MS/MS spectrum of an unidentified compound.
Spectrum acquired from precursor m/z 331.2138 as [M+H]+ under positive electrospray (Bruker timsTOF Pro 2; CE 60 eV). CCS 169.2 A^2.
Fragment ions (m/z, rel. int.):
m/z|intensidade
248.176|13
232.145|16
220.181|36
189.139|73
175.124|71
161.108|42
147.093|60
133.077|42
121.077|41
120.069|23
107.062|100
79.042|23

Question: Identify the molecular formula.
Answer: C18H26N4O2
Question: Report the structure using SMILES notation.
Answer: CN(CCC1CCN(c2ccncc2)CC1)C(=O)C1CCC(=O)N1
